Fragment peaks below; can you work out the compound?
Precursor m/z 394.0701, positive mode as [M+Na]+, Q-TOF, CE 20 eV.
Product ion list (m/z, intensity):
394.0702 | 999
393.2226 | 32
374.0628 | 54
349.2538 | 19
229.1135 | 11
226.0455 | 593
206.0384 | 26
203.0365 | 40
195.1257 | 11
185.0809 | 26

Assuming [M+Na]+, what neutral mass results? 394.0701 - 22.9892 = 371.0809 Da.
Formula: C17H16F3NO3S, +1.6 ppm, RDBE 9 (one of 133 candidates at 10 ppm).
Fragment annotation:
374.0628 C17H15F2NNaO3S+, loss of hydrogen fluoride (FH)
226.0455 C9H8F3NNaO+, loss of C8H8O2S
Suggested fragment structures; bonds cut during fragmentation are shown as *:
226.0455 *CN(*)Cc1cc(F)ccc1OC(F)F
Confirmed: O=S1(=O)C(c2ccccc2)CCN1Cc1cc(F)ccc1OC(F)F (C17H16F3NO3S).
